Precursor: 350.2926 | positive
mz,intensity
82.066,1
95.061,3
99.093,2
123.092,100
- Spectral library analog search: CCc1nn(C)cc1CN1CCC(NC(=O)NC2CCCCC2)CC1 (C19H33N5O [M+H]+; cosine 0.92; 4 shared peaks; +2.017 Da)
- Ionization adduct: [M+H]+
- Possible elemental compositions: C16H36FN5O2 (+0.1 ppm), C18H40ClN3O (-1.9 ppm), C19H35N5O (+3.3 ppm), C16H39N5OS (-6.3 ppm), C18H39NO5 (+7.2 ppm); 6 CHNOPSFCl formulas within 10 ppm
- Elemental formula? C19H35N5O
- Resolved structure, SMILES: CCc1nn(C)cc1CN1CCN(CC2CN(C(C)C)CCO2)CC1
- Assigned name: 2-({4-[(3-ethyl-1-methyl-1H-pyrazol-4-yl)methyl]piperazin-1-yl}methyl)-4-(propan-2-yl)morpholine
- Instrument: Bruker timsTOF Pro 2
- CE: 40 eV
- CCS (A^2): 195.9
